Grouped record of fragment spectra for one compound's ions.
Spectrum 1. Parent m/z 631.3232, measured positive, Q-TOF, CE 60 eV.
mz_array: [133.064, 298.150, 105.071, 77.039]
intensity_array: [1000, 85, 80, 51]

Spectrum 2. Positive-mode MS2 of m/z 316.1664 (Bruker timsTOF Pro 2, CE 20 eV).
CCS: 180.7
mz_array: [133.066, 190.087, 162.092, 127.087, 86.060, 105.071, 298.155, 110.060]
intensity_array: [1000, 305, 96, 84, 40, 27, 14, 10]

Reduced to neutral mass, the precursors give 315.1580 from 631.3232 as [2M+H]+; 315.1591 from 316.1664 as [M+H]+.
Q: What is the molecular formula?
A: C17H21N3O3
Q: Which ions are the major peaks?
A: from the [2M+H]+ precursor, 133.064 C9H9O+, 105.071 C8H9+, 77.039 C6H5+
Q: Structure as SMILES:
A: Cc1cc(C)cc(C(=O)NCC(=O)N(C)c2c(C)noc2C)c1
Q: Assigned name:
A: N-(3,5-dimethyl-1,2-oxazol-4-yl)-2-[(3,5-dimethylphenyl)formamido]-N-methylacetamide
